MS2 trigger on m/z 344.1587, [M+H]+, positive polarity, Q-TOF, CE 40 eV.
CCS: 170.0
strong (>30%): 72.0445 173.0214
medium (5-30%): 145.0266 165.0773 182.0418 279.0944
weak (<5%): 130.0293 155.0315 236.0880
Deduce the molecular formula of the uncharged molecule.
C16H20F3N3O2
Name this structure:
3,3-dimethyl-1-{1-[2-(trifluoromethyl)benzoyl]piperidin-4-yl}urea
Structural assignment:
C1(NC(=O)N(C)C)CCN(C(=O)c2ccccc2C(F)(F)F)CC1
